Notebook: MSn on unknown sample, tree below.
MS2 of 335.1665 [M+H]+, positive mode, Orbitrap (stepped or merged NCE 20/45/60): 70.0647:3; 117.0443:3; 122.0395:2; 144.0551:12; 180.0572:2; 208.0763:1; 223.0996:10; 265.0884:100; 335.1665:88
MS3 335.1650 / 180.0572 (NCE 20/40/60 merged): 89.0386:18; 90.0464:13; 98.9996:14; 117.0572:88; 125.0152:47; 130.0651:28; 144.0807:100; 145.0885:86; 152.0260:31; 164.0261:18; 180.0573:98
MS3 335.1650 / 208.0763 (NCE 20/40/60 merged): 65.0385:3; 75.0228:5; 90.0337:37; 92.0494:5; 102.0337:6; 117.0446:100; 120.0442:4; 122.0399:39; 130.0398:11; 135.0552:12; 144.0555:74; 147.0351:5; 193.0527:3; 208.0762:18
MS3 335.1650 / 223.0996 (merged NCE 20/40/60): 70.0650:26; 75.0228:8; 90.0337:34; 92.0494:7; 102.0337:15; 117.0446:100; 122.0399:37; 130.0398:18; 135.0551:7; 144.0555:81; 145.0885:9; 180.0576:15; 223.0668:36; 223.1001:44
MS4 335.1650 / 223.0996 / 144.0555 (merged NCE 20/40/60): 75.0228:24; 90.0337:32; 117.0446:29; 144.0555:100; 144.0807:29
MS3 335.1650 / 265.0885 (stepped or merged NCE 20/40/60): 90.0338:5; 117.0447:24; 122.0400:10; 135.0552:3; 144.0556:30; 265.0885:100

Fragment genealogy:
C20H20FN4+, minus C5H10 gives C15H10FN4+
Anyone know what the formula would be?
C20H19FN4
In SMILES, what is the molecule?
CCCCCn1c(-c2ccc(F)cc2)nc2nc3ccccc3nc21
